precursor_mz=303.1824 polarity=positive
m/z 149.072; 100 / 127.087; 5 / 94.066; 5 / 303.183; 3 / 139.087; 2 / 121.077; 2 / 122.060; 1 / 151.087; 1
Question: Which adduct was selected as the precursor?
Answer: [M+H]+
Question: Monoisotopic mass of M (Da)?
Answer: 302.1743
Question: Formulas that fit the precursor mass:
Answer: C16H22N4O2 (+2.8 ppm), C10H24F2N4O4 (-4.8 ppm), C11H22F4N4O (+7.1 ppm), C9H19FN10O (+7.9 ppm), C13H23F5N2 (-10.0 ppm); 17 CHNOPSFCl formulas within 10 ppm
Question: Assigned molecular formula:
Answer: C16H22N4O2
Question: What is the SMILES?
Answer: CN(C)c1ccc(C(=O)N2CCCC3(CNC(=O)C3)C2)cn1
Question: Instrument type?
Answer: Bruker timsTOF Pro 2
Question: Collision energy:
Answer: 40 eV
Question: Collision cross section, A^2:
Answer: 170.3
